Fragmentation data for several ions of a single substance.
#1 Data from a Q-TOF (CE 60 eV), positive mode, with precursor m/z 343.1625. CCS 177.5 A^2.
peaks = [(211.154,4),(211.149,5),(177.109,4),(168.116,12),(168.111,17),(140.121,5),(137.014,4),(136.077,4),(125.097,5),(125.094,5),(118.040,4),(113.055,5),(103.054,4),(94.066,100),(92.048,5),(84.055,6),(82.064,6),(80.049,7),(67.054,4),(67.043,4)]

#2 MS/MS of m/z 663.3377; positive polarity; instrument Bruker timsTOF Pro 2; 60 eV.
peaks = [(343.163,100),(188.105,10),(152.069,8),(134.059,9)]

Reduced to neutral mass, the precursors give 320.1733 from 343.1625 as [M+Na]+, 320.1742 from 663.3377 as [2M+Na]+.
Formula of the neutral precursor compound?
C17H24N2O4
Give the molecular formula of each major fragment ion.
from the [M+Na]+ precursor, 103.054 C8H7+; 94.066 C6H8N+; 92.048 C6H6N+; 82.064 C5H8N+; 80.049 C5H6N+
Give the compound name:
(3R)-1-[(1-methoxy-3-phenylpropan-2-yl)carbamoyl]piperidine-3-carboxylic acid
Compound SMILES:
COCC(Cc1ccccc1)NC(=O)N1CCCC(C(=O)O)C1
